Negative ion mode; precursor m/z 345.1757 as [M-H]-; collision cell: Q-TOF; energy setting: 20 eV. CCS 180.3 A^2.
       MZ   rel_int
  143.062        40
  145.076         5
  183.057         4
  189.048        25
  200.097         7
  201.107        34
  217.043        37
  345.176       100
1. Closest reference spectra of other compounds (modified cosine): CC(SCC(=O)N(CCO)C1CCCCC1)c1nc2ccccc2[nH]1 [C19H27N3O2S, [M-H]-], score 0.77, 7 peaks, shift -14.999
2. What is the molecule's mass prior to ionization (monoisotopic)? 346.1827
3. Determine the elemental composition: C18H26N4OS
4. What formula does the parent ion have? C18H25N4OS-
5. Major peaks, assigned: 217.043 C11H9N2OS-, 201.107 C9H17N2OS-, 143.062 C9H7N2-
6. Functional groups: amide; tertiary amine; thioether; benzene ring; imidazole
7. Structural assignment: CCN1CCCN(C(=O)CSC(C)c2nc3ccccc3[nH]2)CC1
8. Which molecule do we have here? 2-{[1-(1H-1,3-benzodiazol-2-yl)ethyl]sulfanyl}-1-(4-ethyl-1,4-diazepan-1-yl)ethan-1-one
